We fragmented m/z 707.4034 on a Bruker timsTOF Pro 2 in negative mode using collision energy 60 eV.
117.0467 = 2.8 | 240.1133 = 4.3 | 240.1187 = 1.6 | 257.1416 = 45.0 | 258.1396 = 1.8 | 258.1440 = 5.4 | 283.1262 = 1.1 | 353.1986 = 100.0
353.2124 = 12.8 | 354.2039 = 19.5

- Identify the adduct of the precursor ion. [2M-H]-
- What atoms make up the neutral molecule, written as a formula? C20H26N4O2
- Output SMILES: CC1(CC(=O)NC2CCCCC2NC(=O)c2cnc3cc[nH]c3c2)CC1
